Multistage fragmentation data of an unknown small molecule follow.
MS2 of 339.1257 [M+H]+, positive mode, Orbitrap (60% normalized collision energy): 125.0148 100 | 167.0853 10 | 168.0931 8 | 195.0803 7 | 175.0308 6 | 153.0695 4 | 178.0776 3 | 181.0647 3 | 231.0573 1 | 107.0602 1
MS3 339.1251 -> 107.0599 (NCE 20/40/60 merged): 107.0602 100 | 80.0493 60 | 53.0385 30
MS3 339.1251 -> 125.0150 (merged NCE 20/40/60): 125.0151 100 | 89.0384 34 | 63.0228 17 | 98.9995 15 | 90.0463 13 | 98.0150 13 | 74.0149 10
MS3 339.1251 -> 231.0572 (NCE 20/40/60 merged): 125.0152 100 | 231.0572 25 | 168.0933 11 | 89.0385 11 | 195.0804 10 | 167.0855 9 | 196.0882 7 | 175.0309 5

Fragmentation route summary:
C20H20ClN2O+ -(C14H13ClO)-> C6H7N2+
C20H20ClN2O+ -(C13H14N2O)-> C7H6Cl+
C20H20ClN2O+ -(C6H8N2)-> C14H12ClO+
Q: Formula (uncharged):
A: C20H19ClN2O
Q: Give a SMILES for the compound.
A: c1(CNCc2cccc(OCc3ccccc3Cl)c2)cccnc1
Q: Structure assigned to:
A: N-{3-[(2-chlorobenzyl)oxy]benzyl}-N-(3-pyridinylmethyl)amine
